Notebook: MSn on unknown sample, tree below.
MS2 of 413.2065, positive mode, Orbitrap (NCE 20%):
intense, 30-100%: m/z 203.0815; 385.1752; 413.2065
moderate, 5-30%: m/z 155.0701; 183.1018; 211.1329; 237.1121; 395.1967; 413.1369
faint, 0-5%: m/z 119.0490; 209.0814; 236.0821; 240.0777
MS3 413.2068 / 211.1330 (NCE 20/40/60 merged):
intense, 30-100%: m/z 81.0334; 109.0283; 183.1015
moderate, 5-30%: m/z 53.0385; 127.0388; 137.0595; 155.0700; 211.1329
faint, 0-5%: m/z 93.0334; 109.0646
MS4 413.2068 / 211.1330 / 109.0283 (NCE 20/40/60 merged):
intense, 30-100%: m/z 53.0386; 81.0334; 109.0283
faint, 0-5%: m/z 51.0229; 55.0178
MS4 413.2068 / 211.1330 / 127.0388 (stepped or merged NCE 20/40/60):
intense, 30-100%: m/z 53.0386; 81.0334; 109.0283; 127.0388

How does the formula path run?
C23H29N2O5+, minus C11H10N2O2 gives C12H19O3+
ADDUCT	[M+H]+
FORMULA	C23H28N2O5
SMILES	CCOc1cc(C(=O)Nc2cccc(N3CCCC3=O)c2)cc(OCC)c1OCC
